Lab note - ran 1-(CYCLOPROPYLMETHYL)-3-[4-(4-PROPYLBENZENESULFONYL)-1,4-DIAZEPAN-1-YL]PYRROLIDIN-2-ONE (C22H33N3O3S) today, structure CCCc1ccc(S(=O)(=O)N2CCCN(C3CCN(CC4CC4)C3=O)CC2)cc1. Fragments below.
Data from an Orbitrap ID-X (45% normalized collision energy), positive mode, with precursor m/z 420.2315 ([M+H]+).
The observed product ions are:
309.1631 : 1000
84.0803 : 253
55.0538 : 55
